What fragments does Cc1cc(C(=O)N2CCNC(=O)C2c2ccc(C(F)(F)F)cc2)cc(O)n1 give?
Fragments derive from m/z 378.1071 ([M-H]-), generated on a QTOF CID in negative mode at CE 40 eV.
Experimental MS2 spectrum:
strong (>30%): 108.046 340.092 308.078 315.095 231.065 309.087
medium (5-30%): 335.101 200.031
Ion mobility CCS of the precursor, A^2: 192.1
